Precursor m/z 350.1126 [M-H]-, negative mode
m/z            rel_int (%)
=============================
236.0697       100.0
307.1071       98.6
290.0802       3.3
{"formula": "C17H16F3N3O2", "fragments": "307.1071 C16H14F3N2O-, 290.0802 C16H11F3NO-, 236.0697 C13H9F3N-", "neutral_losses": "CHNO (isocyanic acid) to 307.1071", "smiles": "N(C(=O)CCNC(N)=O)c1ccc(-c2ccccc2)c(C(F)(F)F)c1", "name": "3-(carbamoylamino)-N-[2-(trifluoromethyl)-[1,1'-biphenyl]-4-yl]propanamide", "instrument": "Bruker timsTOF Pro 2", "collision_energy": "20/40/60 eV combined", "ccs": "182.9"}
